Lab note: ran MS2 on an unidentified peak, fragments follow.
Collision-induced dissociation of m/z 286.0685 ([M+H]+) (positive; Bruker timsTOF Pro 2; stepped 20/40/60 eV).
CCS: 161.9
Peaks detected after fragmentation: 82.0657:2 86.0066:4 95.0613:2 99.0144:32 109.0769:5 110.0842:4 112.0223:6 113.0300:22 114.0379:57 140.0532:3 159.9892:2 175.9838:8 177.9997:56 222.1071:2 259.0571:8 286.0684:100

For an [M+H]+ ion, the uncharged species has mass 286.0685 - 1.0073 = 285.0612 Da.
Accurate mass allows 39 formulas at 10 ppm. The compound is C11H15N3O2S2 (+2.3 ppm, 6 rings plus double bonds).
Diagnostic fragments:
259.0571 C10H15N2O2S2+, loss of hydrogen cyanide (CHN)
177.9997 C5H8NO2S2+, loss of C6H8N2
114.0379 C5H8NS+, loss of C6H8N2O2S
113.0300 C5H7NS+, loss of C6H9N2O2S
99.0144 C4H5NS+, loss of C7H11N2O2S
Substructures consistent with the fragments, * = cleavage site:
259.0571 *C1(NS(=O)(=O)c2cnc(CC)s2)CC1(C)C
177.9997 *S(=O)(=O)c1cnc(CC)s1
114.0379 *c1cnc(CC)s1
113.0300 *c1cnc(CC)s1
It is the C11H15N3O2S2 compound drawn as CCc1ncc(S(=O)(=O)NC2(C#N)CC2(C)C)s1.
